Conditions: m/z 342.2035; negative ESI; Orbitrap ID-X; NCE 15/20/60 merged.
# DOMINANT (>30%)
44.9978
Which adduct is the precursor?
[M+HCOO]-
What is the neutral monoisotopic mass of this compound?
297.2052
Formulas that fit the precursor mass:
C15H27N3O3 (+0.2 ppm), C13H29F2N3S (+0.9 ppm), C8H27N9OS (-2.1 ppm), C10H28ClN7O (+3.1 ppm), C12H28FN3O4 (-3.7 ppm); 6 CHNOPSFCl formulas within 5 ppm
Identify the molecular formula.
C15H27N3O3
Unsaturation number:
4
Compound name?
N-[2-(3,3-dimethylmorpholin-4-yl)ethyl]-1-methyl-2-oxopiperidine-4-carboxamide
Molecular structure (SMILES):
C1CN(CCNC(=O)C2CCN(C)C(=O)C2)C(C)(C)CO1
